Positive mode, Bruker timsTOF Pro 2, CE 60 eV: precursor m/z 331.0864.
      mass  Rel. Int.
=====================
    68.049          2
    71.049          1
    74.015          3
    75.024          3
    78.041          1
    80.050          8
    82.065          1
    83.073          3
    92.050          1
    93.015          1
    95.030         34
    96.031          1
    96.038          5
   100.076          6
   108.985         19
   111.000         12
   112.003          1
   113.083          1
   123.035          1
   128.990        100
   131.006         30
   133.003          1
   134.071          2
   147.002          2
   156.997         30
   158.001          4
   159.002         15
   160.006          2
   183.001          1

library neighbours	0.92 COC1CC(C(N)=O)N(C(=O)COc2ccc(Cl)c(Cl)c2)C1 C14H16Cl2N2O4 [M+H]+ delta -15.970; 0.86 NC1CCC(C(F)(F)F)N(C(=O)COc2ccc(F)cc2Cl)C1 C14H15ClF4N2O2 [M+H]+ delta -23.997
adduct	[M+H]+
neutral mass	330.0783
formula	C14H16ClFN2O4
fragments	159.002 C7H5ClFO+, 131.006 C6H5ClF+, 128.990 C6H3ClF+, 111.000 C6H4Cl+, 100.076 C5H10NO+, 96.038 C6H5F+, 95.030 C6H4F+, 80.050 C5H6N+
smiles	COC1CC(C(N)=O)N(C(=O)COc2ccc(F)c(Cl)c2)C1
